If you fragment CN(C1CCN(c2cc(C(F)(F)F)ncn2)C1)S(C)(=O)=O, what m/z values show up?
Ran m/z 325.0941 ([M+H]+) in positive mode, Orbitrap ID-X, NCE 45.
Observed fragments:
70.0649 (999, C4H8N+), 150.1023 (39, C8H12N3+), 176.0424 (70, C6H5F3N3+), 176.0558 (119), 177.0507 (396), 190.0585 (49, C7H7F3N3+), 191.0664 (43), 203.0663 (147), 216.0743 (537, C9H9F3N3+), 231.0852 (80, C9H10F3N4+), 245.1008 (46, C10H12F3N4+), 325.0938 (355, C11H16F3N4O2S+)
